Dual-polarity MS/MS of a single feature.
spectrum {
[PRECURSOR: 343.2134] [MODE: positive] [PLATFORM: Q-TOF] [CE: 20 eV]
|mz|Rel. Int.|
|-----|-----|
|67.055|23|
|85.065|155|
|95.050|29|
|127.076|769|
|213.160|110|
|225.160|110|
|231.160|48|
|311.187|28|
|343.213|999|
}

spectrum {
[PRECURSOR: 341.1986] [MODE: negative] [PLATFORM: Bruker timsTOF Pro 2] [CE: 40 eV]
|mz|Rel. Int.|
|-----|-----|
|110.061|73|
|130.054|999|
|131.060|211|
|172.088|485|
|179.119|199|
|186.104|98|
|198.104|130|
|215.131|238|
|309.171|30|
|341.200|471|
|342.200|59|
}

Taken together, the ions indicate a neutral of 342.2061 from 343.2134 as [M+H]+, 342.2059 from 341.1986 as [M-H]-.
1. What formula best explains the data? C19H26N4O2
2. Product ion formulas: from the [M+H]+ precursor, 225.160 C12H21N2O2+, 213.160 C11H21N2O2+, 127.076 C7H11O2+, 85.065 C5H9O+
3. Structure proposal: C(COC)C1(C(=O)N2CCN(Cc3nc4ccccc4[nH]3)CC2)CC1
